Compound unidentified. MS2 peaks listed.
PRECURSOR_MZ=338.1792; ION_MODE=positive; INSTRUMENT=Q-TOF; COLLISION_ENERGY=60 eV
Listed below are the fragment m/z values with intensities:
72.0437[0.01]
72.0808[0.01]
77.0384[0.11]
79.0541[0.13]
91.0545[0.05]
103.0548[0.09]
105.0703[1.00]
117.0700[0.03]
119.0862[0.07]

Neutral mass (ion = [M+H]+): 338.1792 - 1.0073 = 337.1719 Da.
29 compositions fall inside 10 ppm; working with C18H27NO3S (+2.3 ppm; RDBE 6).
Explaining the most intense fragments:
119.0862 C9H11+, loss of C9H17NO3S
91.0545 C7H7+, loss of C11H21NO3S
79.0541 C6H7+, loss of C12H21NO3S
77.0384 C6H5+, loss of C12H23NO3S; phenyl
Which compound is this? 2-(cyclopentanesulfonyl)-N-[2-methyl-2-(4-methylphenyl)propyl]acetamide, C18H27NO3S, SMILES C1CCC(S(=O)(=O)CC(=O)NCC(C)(C)c2ccc(C)cc2)C1.
